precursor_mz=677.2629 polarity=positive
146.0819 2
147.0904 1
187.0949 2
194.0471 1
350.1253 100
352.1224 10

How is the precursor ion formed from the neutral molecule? [2M+Na]+. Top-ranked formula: C13H21N5O3S. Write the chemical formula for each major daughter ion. 350.1253 C13H21N5NaO3S+. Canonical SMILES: CCC(C)n1cnc(S(=O)(=O)Nc2noc(C(C)(C)C)n2)c1. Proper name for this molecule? 1-(butan-2-yl)-N-(5-tert-butyl-1,2,4-oxadiazol-3-yl)-1H-imidazole-4-sulfonamide. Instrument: Bruker timsTOF Pro 2. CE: 60 eV. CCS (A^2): 263.7.
